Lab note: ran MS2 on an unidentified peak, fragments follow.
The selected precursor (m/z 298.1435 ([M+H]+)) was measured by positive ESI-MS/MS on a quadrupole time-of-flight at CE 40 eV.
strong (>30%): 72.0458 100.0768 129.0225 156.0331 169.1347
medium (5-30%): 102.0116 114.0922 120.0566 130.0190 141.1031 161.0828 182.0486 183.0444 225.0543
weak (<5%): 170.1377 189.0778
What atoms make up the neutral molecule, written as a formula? C13H20ClN5O. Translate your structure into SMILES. CCN(CC)C(=O)N1CCN(c2ncncc2Cl)CC1.
